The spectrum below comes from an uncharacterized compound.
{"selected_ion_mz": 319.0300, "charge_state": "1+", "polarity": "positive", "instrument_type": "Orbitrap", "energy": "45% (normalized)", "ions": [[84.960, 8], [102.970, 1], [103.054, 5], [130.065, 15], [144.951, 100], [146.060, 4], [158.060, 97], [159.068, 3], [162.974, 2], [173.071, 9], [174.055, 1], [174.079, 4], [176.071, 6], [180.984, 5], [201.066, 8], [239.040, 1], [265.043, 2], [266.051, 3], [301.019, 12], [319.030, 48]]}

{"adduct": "[M+H]+", "formula": "C15H11ClN2O2S", "smiles": "o1ccc(-c2cncc(CNC(=O)c3ccc(Cl)s3)c2)c1"}
